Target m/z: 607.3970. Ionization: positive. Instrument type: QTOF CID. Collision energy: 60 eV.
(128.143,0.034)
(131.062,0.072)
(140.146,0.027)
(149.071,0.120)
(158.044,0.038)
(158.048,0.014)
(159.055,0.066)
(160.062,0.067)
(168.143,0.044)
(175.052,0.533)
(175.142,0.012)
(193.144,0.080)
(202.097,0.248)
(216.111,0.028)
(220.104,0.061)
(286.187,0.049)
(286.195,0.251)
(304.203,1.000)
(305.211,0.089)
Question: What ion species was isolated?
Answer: [2M+H]+
Question: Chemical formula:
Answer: C17H25N3O2
Question: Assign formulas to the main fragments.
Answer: 286.195 C17H24N3O+, 175.052 C9H7N2O2+, 131.062 C8H7N2+
Question: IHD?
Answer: 7
Question: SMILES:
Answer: CCC(CC)CN(CC)C(=O)c1ccc2[nH]c(CO)nc2c1
